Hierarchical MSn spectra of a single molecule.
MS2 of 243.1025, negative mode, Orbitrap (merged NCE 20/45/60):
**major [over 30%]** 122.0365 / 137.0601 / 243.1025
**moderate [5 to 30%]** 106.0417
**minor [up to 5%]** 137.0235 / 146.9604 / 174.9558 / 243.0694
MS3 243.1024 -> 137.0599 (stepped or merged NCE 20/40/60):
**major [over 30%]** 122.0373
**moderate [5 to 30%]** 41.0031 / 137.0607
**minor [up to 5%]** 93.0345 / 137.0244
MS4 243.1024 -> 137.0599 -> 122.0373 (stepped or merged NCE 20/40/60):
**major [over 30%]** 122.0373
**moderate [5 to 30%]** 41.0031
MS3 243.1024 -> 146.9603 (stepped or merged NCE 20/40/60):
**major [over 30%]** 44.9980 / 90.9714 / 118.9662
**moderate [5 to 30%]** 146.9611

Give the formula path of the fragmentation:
C15H15O3- -(C7H6O)-> C8H9O2- -(CH3)-> C7H6O2-
Which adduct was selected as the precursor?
[M-H]-
State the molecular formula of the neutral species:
C15H16O3
Assigned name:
Batatasin IV
Proposed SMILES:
COc1cc(O)cc(CCc2ccccc2O)c1
Which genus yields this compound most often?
Dioscorea
